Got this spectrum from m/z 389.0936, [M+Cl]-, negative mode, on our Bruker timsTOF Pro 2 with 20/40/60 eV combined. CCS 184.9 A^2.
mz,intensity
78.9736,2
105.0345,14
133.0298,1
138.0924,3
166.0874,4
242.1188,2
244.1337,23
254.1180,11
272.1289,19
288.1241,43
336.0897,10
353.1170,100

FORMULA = C16H22N2O5S
NAME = 3-{1-[3-(sulfamoylmethyl)benzoyl]piperidin-2-yl}propanoic acid
SMILES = NS(=O)(=O)Cc1cccc(C(=O)N2CCCCC2CCC(=O)O)c1
